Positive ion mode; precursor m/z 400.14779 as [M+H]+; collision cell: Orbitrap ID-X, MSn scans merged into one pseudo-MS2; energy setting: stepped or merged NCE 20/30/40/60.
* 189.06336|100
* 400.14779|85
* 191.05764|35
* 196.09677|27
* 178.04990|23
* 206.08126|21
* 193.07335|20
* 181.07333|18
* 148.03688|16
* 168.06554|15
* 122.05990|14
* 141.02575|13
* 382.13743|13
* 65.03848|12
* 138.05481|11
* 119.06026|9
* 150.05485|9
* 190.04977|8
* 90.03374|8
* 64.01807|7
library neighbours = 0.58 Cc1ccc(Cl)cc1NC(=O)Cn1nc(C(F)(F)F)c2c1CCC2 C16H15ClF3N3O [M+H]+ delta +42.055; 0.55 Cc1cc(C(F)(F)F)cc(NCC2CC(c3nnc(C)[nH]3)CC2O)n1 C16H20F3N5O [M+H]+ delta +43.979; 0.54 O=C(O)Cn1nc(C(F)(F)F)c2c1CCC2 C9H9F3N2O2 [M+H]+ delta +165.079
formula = C18H20F3N3O4
smiles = COc1cc(NC(=O)Cn2nc(C(F)(F)F)c3c2CCC3)cc(OC)c1OC
